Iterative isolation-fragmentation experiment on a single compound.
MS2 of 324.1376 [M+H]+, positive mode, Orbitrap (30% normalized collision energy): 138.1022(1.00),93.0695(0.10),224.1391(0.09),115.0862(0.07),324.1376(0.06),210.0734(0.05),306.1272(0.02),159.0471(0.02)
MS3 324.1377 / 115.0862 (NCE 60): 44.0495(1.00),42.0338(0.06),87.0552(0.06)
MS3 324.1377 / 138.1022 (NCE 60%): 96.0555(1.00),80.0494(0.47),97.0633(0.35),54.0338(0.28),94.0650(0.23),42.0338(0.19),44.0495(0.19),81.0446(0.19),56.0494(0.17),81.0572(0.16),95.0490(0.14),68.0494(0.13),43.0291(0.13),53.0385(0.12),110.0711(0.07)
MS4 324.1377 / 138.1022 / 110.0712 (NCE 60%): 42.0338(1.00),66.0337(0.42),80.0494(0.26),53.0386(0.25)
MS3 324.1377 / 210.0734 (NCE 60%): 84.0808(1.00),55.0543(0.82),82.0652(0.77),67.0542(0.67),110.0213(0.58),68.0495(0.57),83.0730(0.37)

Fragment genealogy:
C15H22N3O3S+, minus C8H10O3S gives C7H12N3+, minus C2H4 gives C5H8N3+
What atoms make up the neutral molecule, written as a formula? C15H21N3O3S
Which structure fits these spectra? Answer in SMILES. Cc1c(NC(=O)C2CC23CCS(=O)(=O)CC3)n[nH]c1C1CC1
